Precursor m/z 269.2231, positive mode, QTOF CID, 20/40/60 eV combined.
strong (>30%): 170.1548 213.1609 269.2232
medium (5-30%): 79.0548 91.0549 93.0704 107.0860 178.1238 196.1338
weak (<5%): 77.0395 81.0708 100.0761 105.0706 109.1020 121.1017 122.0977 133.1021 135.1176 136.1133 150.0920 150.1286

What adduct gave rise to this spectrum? [M+H]+
Calculated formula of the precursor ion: C15H29N2O2+
Formula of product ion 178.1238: C11H16NO+
Losses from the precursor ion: C4H8 (butene) to 213.1609
What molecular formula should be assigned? C15H28N2O2
RDBE: 3
Structural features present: alcohol, urea, piperidine
Structure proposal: CC(C)(C)NC(=O)N1CCC2(CCC(O)CC2)CC1
Best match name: N-tert-butyl-9-hydroxy-3-azaspiro[5.5]undecane-3-carboxamide
